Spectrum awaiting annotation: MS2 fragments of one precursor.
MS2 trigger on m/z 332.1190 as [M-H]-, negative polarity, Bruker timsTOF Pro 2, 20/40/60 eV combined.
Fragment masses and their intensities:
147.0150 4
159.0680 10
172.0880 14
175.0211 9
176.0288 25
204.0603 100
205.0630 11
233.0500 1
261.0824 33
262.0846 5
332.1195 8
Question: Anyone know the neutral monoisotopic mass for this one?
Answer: 333.1259
Question: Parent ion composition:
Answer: C15H18N5O2S-
Question: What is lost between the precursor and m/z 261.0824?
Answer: C3H5NO
Question: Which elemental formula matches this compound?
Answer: C15H19N5O2S
Question: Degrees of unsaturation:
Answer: 9
Question: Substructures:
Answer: amide, imide, urea, thioether, benzene ring
Question: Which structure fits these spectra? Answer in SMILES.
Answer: CCNC(=O)NC(=O)CSc1nnc(-c2ccccc2)n1CC
Question: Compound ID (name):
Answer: 3-ethyl-1-{2-[(4-ethyl-5-phenyl-4H-1,2,4-triazol-3-yl)sulfanyl]acetyl}urea
